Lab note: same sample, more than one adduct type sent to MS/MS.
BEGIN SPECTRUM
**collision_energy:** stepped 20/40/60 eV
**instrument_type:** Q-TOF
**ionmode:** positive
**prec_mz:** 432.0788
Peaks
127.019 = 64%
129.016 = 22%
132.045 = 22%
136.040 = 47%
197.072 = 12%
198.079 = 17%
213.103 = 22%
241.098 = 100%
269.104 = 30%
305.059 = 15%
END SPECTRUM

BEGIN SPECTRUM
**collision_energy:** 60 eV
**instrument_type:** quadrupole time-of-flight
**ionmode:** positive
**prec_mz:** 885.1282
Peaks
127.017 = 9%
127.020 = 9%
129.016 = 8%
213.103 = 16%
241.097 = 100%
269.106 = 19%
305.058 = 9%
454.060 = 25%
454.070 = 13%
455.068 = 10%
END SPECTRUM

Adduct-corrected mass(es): 431.0715 from 432.0788 as [M+H]+; 431.0695 from 885.1282 as [2M+Na]+.
Which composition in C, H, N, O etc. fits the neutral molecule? C20H18ClN3O4S. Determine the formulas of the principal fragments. from the [2M+Na]+ precursor, 241.097 C14H13N2O2+, 213.103 C13H13N2O+. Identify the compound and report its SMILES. Cc1ccc(NC(=O)c2cc(C3CC3)on2)cc1S(=O)(=O)Nc1ccccc1Cl.
